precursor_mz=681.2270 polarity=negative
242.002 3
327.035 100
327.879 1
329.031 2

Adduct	[2M-H]-
Neutral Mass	341.1187
Formula	C15H17F2N3O4
Precursor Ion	C30H33F4N6O8-
Smiles	CCOC(=O)c1cnn(CC(=O)NC(C)c2ccco2)c1C(F)F
Instrument	Bruker timsTOF Pro 2
Collision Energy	20 eV
Ccs	257.3
